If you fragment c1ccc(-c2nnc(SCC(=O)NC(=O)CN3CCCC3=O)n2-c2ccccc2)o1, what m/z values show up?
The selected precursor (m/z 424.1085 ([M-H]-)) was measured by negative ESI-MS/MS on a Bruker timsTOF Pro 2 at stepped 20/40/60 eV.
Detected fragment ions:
mz                 RelativeIntensity
242.040            1.00
210.067            0.17
424.109            0.10
299.061            0.08
117.046            0.03
CCS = 199.1
